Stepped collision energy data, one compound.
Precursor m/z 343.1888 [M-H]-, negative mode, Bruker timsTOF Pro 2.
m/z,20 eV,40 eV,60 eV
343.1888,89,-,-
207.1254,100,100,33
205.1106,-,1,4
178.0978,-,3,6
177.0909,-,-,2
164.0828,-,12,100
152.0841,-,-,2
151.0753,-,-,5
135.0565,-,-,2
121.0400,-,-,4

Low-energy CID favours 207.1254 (C10H15N4O-), whereas high-energy CID favours 164.0828 (C8H10N3O-).
1. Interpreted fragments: 207.1254 C10H15N4O-; 164.0828 C8H10N3O-
2. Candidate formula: C17H24N6O2
3. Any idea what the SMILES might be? CCn1cc(CC(=O)N2CCC(c3cc(O)nc(N(C)C)n3)C2)cn1
